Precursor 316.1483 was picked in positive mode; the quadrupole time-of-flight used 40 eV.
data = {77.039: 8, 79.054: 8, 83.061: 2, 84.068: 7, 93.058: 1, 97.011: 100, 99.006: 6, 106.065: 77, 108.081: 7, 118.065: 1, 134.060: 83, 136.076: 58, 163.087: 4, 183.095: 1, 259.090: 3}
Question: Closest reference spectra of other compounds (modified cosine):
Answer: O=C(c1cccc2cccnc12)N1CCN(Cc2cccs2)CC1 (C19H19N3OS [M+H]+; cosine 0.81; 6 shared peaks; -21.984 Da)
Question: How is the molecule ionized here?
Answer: [M+H]+
Question: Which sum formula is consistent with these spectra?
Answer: C17H21N3OS
Question: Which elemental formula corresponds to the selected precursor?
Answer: C17H22N3OS+
Question: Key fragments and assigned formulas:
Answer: 136.076 C8H10NO+; 134.060 C8H8NO+; 106.065 C7H8N+; 97.011 C5H5S+; 77.039 C6H5+
Question: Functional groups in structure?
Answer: amide; tertiary amine; pyridine; piperazine; thiophene
Question: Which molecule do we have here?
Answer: 1-(2,6-dimethylpyridine-3-carbonyl)-4-[(thiophen-3-yl)methyl]piperazine
Question: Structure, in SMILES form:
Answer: c1cc(CN2CCN(C(=O)c3ccc(C)nc3C)CC2)cs1
